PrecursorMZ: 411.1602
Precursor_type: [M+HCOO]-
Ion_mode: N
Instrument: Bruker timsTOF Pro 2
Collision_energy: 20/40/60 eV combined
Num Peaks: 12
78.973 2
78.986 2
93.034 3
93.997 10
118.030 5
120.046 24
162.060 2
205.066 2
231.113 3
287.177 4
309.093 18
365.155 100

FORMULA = C18H26N2O4S
SMILES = CC1(C)CC(NC(=O)C2CCN(S(C)(=O)=O)CC2)c2ccccc2O1
NAME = N-(2,2-dimethyl-3,4-dihydro-2H-1-benzopyran-4-yl)-1-methanesulfonylpiperidine-4-carboxamide
